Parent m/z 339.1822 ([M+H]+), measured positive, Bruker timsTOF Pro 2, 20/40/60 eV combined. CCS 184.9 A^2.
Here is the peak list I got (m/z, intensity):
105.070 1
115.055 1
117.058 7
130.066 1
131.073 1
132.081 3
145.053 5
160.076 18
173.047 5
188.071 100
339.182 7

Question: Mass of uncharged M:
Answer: 338.1743
Question: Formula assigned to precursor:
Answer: C19H23N4O2+
Question: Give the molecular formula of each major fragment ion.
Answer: 160.076 C10H10NO+; 132.081 C9H10N+; 117.058 C8H7N+
Question: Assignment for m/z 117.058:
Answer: C8H7N+
Question: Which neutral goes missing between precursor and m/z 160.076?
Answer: C9H13N3O
Question: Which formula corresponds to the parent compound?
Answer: C19H22N4O2
Question: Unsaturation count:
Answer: 11
Question: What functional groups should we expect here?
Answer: phenol; secondary amine; benzene ring; pyridine; pyrazole
Question: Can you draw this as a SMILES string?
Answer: Cn1cc(C2OCCCC2NCc2cc3ccccc3nc2O)cn1
